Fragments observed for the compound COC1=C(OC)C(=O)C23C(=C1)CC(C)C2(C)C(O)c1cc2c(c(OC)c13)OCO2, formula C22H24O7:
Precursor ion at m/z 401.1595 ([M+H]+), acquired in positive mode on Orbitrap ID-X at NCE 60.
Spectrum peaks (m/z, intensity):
strong (>30%): 255.0652 283.0604 298.0837
medium (5-30%): 165.0547 227.0704 237.0548 265.0496 269.0811 271.0602 279.1020 280.0732 309.0756 311.0552 313.1072 326.0784
weak (<5%): 240.0784 252.0782 270.0888 309.1127 341.1018
